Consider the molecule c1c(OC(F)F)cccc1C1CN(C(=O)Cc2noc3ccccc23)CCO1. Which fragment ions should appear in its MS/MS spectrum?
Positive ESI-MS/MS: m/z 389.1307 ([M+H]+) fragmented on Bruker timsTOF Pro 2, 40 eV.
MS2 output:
[[115.0551,11] [117.0707,10] [132.0452,100] [144.0820,16] [145.0728,24] [159.0567,29] [160.0410,37] [162.0924,26] [170.0548,14] [190.0874,24] [203.0826,20] [204.0713,17] [212.0888,32] [230.0994,71] [238.0678,11] [371.1215,15]]
